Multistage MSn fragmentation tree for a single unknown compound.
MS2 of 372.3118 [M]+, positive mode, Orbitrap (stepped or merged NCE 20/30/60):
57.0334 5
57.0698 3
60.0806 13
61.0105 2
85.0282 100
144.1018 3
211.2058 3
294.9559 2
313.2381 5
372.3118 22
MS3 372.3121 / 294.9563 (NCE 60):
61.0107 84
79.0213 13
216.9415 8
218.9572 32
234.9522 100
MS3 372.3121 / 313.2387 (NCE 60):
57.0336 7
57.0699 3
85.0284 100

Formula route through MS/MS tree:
C21H42NO4+, minus C3H9N gives C18H33O4+
{"formula": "C21H42NO4+", "class": "Quaternary ammonium salts", "np_class": "Fatty acids / Fatty esters", "smiles": "CCCCCCCCCCCCCC(=O)OC(CC(=O)O)C[N+](C)(C)C", "name": "Tetradecanoylcarnitine", "reported_from": "Homo sapiens"}
